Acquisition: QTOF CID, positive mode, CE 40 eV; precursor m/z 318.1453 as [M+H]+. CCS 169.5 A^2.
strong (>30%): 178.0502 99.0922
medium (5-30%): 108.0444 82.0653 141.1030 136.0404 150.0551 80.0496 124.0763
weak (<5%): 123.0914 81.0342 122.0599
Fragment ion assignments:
178.0502 C9H8NO3+, 141.1030 C7H13N2O+, 108.0444 C6H6NO+, 99.0922 C5H11N2+, 82.0653 C5H8N+
What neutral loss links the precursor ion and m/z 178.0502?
C7H12N2O
Which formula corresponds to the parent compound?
C16H19N3O4
Molecular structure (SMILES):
CC(=O)Nc1ccc(O)c(C(=O)N2C3CCC2CC(=O)NC3)c1
